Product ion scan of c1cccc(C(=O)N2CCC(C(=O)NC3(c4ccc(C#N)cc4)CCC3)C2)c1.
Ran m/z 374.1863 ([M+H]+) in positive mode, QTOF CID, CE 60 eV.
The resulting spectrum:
77.039 977
89.038 31
101.039 24
105.034 999
116.050 234
127.055 72
128.050 118
128.062 155
129.070 197
141.058 26
154.066 32
155.072 21
156.081 63
